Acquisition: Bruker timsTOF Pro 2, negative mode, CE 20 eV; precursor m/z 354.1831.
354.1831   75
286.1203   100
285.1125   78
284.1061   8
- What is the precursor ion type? [M-H]-
- Computed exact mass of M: 355.1896
- State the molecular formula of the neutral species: C20H25N3O3
- Which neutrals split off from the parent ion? C5H8 (isoprene (C5H8)) to 286.1203
- Molecule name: 3-[(3-methylbut-2-en-1-yl)oxy]-N-[5-(oxan-4-yl)-1H-pyrazol-3-yl]benzamide
- SMILES: CC(C)=CCOc1cccc(C(=O)Nc2cc(C3CCOCC3)[nH]n2)c1
